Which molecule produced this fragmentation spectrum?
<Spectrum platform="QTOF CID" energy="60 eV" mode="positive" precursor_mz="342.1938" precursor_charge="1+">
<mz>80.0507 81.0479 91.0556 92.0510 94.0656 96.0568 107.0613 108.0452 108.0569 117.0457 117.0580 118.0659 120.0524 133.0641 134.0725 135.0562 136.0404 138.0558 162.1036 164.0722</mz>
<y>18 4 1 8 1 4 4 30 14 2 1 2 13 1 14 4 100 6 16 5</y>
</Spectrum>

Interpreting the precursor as [M+H]+ gives M = 342.1938 - 1.0073, i.e. 341.1865 Da.
Searched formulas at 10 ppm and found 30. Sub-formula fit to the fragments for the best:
C15H24FN5O3 +0.6 ppm, 100%
C16H28N3O3P -0.9 ppm, 100%
C18H23N5O2 +4.0 ppm, 98%
C15H27N5O2S -5.9 ppm, 100%
C13H24ClN9 +6.5 ppm, 93%
Equal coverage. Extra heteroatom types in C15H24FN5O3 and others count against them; C18H23N5O2 stands (+4.0 ppm, RDBE 10).
Product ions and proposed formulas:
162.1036 C9H12N3+, loss of C9H12N2O2
136.0404 C7H6NO2+, loss of C11H18N4
134.0725 C7H8N3+, loss of C11H16N2O2
108.0569 C5H6N3+, loss of C13H18N2O2
108.0452 C6H6NO+, loss of C12H18N4O
92.0510 C6H6N+, loss of C12H18N4O2
80.0507 C5H6N+, loss of C13H18N4O2
Identified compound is 2-ethoxy-6-methyl-N-[1-(pyridazin-3-yl)piperidin-3-yl]pyridine-3-carboxamide; C18H23N5O2; CCOc1nc(C)ccc1C(=O)NC1CCCN(c2cccnn2)C1
